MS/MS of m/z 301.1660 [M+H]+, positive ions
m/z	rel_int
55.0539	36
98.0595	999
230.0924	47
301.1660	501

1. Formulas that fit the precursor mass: C16H20N4O2 (+0.3 ppm), C11H21ClN8 (+3.2 ppm), C11H20F4N4O (+4.7 ppm); 13 CHNOPSFCl formulas within 5 ppm
2. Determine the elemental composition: C16H20N4O2
3. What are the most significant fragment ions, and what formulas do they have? 230.0924 C12H12N3O2+; 98.0595 C5H8NO+; 55.0539 C4H7+
4. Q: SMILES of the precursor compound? O=C(N1CCCC1)N1CCN(c2nc3ccccc3o2)CC1
5. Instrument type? Orbitrap ID-X
6. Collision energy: 20% (normalized)
